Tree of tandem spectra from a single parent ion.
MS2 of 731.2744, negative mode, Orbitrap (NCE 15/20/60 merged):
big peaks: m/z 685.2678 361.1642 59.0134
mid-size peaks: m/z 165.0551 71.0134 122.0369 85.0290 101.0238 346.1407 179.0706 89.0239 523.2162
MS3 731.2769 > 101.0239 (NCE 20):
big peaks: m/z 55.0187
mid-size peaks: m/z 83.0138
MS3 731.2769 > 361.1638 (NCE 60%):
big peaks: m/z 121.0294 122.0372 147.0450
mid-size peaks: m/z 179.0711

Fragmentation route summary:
C33H47O18- -(C29H42O15)-> C4H5O3-
C33H47O18- -(C13H22O12)-> C20H25O6-
Q: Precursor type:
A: [M+HCOO]-
Q: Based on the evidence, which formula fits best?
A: C32H46O16
Q: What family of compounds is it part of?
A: Lignans, neolignans and related compounds / Lignan glycosides
Q: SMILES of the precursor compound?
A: COc1cc(CC(COC2OC(CO)C(O)C(O)C2O)C(COC2OC(CO)C(O)C(O)C2O)Cc2ccc(O)c(OC)c2)ccc1O
Q: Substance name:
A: Secoisolariciresinol diglucoside
